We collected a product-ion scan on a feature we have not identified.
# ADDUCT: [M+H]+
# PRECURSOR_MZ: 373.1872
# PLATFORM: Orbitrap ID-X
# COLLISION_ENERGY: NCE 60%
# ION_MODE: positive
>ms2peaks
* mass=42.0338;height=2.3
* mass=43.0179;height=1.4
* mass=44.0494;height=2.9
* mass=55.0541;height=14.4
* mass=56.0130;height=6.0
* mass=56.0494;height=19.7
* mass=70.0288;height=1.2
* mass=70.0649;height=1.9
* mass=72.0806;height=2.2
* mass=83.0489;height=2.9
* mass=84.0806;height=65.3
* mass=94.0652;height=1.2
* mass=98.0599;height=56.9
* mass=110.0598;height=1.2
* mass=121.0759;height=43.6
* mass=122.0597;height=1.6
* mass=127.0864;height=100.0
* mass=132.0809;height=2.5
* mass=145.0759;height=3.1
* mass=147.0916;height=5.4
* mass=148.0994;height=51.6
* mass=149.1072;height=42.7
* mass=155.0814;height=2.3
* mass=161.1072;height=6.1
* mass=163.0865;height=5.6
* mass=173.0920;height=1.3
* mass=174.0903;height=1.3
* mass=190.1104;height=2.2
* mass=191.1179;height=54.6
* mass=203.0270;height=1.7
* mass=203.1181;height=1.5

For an [M+H]+ ion, the uncharged species has mass 373.1872 - 1.0073 = 372.1799 Da.
Against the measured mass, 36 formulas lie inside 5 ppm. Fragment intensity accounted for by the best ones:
C19H24N4O4 +0.5 ppm, 100%
C12H24N10O2S -1.4 ppm, 99%
C16H25FN4O5 -2.6 ppm, 100%
C13H25N8O3P +3.2 ppm, 100%
C12H21FN10O3 +4.6 ppm, 100%
Candidate C19H24N4O4 preferred (+0.5 ppm, RDBE 10); candidates such as C16H25FN4O5 achieve the same coverage only with more heteroatom kinds.
Subformula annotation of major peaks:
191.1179 C11H15N2O+, loss of C8H10N2O3
149.1072 C9H13N2+, loss of C10H12N2O4
148.0994 C9H12N2+, loss of C10H13N2O4
127.0864 C6H11N2O+, loss of C13H14N2O3
121.0759 C7H9N2+, loss of C12H16N2O4
98.0599 C5H8NO+, loss of C14H17N3O3
84.0806 C5H10N+, loss of C14H15N3O4
Annotated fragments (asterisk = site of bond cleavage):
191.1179 *Nc1ccc2c(c1)CCCN2C(C)=O
149.1072 *Nc1ccc2c(c1)CCCN2*
148.0994 *Nc1ccc2c(c1)CCCN2*
All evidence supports C19H24N4O4 with the connectivity CCC1(C)NC(=O)N(CC(=O)Nc2ccc3c(c2)CCCN3C(C)=O)C1=O.
